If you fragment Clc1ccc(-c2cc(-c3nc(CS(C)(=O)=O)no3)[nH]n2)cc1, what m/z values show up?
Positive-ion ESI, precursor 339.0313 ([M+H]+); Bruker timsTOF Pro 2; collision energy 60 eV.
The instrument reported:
150.0107|1.00 / 205.0169|0.53 / 149.0155|0.16 / 138.0110|0.12 / 177.0218|0.11 (C9H6ClN2+) / 123.0001|0.11 / 116.0498|0.09 / 111.0002|0.07 (C6H4Cl+) / 114.0468|0.05 / 163.0063|0.05 / 112.0073|0.05 / 152.0147|0.04
